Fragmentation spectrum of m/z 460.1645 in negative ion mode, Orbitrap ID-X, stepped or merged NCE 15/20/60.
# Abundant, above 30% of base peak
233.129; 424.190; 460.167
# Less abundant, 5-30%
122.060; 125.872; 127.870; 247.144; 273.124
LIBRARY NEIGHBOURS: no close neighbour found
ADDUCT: [M+Cl]-
FORMULA: C23H27N3O5
PRECURSOR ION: C23H27ClN3O5-
FRAGMENTS: 424.190 C23H26N3O5-, 273.124 C15H17N2O3-, 247.144 C14H19N2O2-, 233.129 C13H17N2O2-
NEUTRAL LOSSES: ClH (hydrogen chloride) to 424.190
SMILES: O=C(Cn1c2c(c(=O)n(C3CCCCC3)c1=O)CCC2)Nc1ccc2c(c1)OCCO2
